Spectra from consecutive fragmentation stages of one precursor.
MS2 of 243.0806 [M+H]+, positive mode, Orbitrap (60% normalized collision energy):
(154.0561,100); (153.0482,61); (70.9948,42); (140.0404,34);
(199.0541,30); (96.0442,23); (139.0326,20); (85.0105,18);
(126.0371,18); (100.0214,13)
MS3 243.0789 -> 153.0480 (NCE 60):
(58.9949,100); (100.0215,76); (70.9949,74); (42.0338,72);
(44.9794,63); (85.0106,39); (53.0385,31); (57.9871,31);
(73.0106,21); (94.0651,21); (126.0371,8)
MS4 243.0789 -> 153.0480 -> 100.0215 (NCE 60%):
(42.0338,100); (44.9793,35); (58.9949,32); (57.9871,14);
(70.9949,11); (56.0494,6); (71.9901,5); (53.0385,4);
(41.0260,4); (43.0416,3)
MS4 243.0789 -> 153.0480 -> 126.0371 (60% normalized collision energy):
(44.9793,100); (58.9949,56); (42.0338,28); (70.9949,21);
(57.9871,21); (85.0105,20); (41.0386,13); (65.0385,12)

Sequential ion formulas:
C10H15N2O3S+ -(C3H6O3)-> C7H9N2S+ -(C3H3N)-> C4H6NS+
C10H15N2O3S+ -(C3H6O3)-> C7H9N2S+ -(CHN)-> C6H8NS+
1. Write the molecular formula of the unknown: C10H14N2O3S
2. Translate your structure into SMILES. Cc1nc(N2CCOCC2)sc1CC(=O)O
